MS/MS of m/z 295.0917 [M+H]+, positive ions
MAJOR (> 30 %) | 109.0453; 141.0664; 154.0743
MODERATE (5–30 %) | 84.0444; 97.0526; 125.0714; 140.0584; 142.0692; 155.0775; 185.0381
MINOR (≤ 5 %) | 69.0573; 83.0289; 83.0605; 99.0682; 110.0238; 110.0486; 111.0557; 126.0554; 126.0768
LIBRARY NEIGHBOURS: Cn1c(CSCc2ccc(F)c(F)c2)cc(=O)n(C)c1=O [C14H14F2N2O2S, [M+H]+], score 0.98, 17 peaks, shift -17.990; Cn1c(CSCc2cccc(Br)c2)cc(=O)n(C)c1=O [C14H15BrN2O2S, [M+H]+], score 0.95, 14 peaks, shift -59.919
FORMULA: C14H15FN2O2S
DIAGNOSTIC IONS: 109.0453 = fluorobenzyl
GROUPS: thioether; benzene ring; pyrimidine; aryl fluoride
SMILES: Cn1c(CSCc2cccc(F)c2)cc(=O)n(C)c1=O
INSTRUMENT: Bruker timsTOF Pro 2
COLLISION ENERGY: 40 eV
CCS: 157.7
